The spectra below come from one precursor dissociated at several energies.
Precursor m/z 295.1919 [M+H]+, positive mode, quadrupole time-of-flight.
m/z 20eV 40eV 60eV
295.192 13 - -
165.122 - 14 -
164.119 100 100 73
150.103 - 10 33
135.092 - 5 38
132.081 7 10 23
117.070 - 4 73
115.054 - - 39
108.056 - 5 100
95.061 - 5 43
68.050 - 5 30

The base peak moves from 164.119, C9H14N3+, at the lowest energy to 108.056, C5H6N3+, at the highest.
Question: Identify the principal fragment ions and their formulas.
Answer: 164.119 C9H14N3+, 150.103 C8H12N3+, 132.081 C9H10N+, 117.070 C9H9+, 115.054 C9H7+, 108.056 C5H6N3+, 95.061 C5H7N2+, 68.050 C4H6N+
Question: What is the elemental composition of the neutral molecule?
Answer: C18H22N4
Question: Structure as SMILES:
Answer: c1ccc2c(c1)CCC2NCc1cnc(N2CCCC2)nc1
